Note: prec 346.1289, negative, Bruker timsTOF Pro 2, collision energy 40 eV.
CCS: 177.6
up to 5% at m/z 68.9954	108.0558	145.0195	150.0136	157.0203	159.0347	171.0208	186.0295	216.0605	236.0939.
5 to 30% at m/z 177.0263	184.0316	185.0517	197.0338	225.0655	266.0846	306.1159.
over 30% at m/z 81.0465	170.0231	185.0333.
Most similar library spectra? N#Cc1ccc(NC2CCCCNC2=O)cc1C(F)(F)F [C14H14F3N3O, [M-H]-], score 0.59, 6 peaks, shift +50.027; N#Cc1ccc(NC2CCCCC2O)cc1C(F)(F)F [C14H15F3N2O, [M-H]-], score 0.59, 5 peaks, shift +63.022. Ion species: [M-H]-. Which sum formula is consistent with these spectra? C17H16F3N5. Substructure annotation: aniline nitrogen; nitrile; benzene ring; trifluoromethyl. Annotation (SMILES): N#Cc1ccc(C(F)(F)F)c(NCc2nnc(C3CC3)n2C2CC2)c1.
